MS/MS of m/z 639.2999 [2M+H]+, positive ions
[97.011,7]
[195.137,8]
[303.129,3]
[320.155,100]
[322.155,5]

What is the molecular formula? C15H21N5OS. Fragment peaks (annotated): 320.155 C15H22N5OS+; 97.011 C5H5S+. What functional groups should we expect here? amide, primary amine, piperidine, thiophene. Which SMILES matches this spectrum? CC(N)C1CCCN(C(=O)c2cn(Cc3cccs3)nn2)C1. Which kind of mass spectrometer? Bruker timsTOF Pro 2. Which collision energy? 40 eV. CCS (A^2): 243.3.
